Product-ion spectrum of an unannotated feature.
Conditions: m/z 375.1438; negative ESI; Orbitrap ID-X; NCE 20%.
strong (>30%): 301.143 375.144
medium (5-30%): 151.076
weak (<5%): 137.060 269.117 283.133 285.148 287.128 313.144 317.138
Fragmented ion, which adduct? [M-H]-
Give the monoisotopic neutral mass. 376.1522
Formula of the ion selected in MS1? C20H23O7-
Which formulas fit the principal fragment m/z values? 301.143 C18H21O4-; 151.076 C9H11O2-
Ion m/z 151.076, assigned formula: C9H11O2-
Determine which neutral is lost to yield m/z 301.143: C2H2O3
Molecular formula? C20H24O7
Total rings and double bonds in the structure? 9
Is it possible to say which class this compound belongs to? Lipids and lipid-like molecules > Prenol lipids > Terpene lactones
Which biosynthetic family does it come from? Terpenoids; Triterpenoids
Structural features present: lactone; ketone; alcohol
Name: Ailanthone
Structure, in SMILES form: C=C1C(O)C2(O)OCC34C(CC5C(C)=CC(=O)C(O)C5(C)C23)OC(=O)CC14
Where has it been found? Ailanthus altissima
